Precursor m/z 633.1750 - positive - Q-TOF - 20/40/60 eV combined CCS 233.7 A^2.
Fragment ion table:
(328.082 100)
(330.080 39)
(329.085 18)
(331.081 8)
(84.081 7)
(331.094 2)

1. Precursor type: [2M+Na]+
2. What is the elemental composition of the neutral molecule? C15H16ClN3O2
3. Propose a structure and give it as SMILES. O=C(Cc1cccc(Cl)c1)N1CCCCC1c1ncon1
